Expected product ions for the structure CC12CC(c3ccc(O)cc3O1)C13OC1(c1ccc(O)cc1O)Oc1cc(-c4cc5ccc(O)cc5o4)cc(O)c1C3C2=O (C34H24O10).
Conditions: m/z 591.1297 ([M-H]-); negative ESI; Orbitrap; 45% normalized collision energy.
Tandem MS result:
#m/z (Th)	Relative intensity %	Annotation
65.0390	3	C5H5-
109.0289	100	C6H5O2-
135.0081	4	C7H3O3-
136.0158	5	C7H4O3-
293.0445	14	C17H9O5-
345.0760	4	C21H13O5-
359.0555	3	C21H11O6-
372.0630	15	C22H12O6-
373.0710	25	C22H13O6-
453.0975	4	C27H17O7-
463.0818	4	C28H15O7-
481.0923	23	C28H17O8-
